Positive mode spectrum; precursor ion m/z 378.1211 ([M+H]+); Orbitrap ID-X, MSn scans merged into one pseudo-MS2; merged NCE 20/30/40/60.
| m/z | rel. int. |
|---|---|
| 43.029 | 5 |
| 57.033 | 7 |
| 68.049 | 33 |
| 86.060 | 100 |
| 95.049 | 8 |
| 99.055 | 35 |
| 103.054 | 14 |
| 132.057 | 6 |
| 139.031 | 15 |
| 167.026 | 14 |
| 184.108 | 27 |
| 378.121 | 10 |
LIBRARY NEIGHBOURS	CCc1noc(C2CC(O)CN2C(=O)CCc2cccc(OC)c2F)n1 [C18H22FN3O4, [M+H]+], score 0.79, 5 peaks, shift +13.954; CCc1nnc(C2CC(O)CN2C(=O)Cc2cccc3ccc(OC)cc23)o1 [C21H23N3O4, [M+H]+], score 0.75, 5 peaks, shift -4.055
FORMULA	C18H20ClN3O4
FRAGMENTS	184.108 C8H14N3O2+; 139.031 C8H8Cl+; 99.055 C4H7N2O+; 86.060 C4H8NO+; 68.049 C4H6N+
SMILES	CCc1nnc(C2CC(O)CN2C(=O)C2COc3ccc(Cl)cc3C2)o1
